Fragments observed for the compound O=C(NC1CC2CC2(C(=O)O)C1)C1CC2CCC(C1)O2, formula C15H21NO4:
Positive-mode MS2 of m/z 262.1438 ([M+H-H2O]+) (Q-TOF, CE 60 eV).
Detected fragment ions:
idx	peak_mz	RA
1	103.0551	27
2	95.0864	64
3	95.0489	120
4	93.0700	185
5	91.0544	456
6	79.0547	269
7	77.0385	1000
8	67.0545	64
9	65.0392	36
